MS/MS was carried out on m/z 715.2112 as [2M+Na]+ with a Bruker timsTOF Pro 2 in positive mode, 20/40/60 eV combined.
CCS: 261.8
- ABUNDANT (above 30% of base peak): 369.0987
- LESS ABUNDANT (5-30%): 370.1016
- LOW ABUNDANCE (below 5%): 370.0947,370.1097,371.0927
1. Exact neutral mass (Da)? 346.1100
2. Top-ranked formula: C16H18N4O3S
3. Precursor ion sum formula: C32H36N8NaO6S2+
